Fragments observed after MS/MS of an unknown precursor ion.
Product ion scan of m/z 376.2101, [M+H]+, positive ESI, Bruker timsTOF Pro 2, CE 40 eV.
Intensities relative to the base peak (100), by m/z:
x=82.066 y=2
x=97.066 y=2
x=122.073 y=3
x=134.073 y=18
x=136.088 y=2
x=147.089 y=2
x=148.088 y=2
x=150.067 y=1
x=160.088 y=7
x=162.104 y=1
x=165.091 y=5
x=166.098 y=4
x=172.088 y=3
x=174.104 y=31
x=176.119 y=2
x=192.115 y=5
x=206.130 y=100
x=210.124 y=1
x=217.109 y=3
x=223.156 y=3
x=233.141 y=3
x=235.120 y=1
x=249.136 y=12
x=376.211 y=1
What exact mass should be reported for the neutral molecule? 375.2019. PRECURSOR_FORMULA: C17H26N7O3+. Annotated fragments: 249.136 C12H17N4O2+; 223.156 C11H19N4O+; 206.130 C11H16N3O+; 192.115 C10H14N3O+; 174.104 C10H12N3+; 166.098 C8H12N3O+; 160.088 C9H10N3+; 134.073 C7H8N3+. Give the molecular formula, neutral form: C17H25N7O3. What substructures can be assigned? amide; methoxy; aniline nitrogen; pyrrolidine; pyrimidine. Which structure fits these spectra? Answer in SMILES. n1(CCOC)cc(C(=O)NCC2CC(OC)CN2c2cc(C)ncn2)nn1.
